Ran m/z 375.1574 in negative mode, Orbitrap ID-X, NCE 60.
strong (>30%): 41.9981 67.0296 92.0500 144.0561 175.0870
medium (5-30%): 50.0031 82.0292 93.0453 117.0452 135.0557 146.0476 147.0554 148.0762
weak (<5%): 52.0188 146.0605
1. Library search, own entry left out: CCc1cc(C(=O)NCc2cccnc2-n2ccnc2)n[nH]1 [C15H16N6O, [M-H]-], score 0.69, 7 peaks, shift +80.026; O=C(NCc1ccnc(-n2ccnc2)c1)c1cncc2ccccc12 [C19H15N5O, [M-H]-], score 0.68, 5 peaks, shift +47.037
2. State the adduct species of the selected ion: [M-H]-
3. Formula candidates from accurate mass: C20H20N6O2 (-0.3 ppm), C11H22FN10O2P (-0.6 ppm), C20H28N2OS2 (+1.0 ppm), C15H23F3N6S (-2.7 ppm), C16H29Cl2F3N2 (-3.5 ppm); 49 CHNOPSFCl formulas within 5 ppm
4. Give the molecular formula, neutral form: C20H20N6O2
5. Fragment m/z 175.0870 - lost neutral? C10H8N4O
6. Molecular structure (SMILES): c1ccc(NC(=O)NCc2cccnc2-n2ccnc2)cc1C(=O)NC1CC1
